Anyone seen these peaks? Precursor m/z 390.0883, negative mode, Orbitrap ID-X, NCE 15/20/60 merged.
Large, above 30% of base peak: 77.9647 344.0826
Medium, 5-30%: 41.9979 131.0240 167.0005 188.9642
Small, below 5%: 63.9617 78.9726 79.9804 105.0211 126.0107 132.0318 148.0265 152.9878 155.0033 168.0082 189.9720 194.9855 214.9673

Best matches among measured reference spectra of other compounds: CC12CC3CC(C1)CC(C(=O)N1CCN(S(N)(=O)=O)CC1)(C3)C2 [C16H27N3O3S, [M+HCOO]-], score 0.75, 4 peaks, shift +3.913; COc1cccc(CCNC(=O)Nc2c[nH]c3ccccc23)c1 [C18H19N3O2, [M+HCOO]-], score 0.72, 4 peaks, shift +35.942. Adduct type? [M+HCOO]-. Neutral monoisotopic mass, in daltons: 345.0914. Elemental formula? C14H20ClN3O3S. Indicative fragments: 41.9979 = cyanate. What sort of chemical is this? Benzene and substituted derivatives / Benzenesulfonamides. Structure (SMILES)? c1(Cl)ccc(C(=O)NN2C(C)CCCC2C)cc1S(N)(=O)=O. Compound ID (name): clopamide.
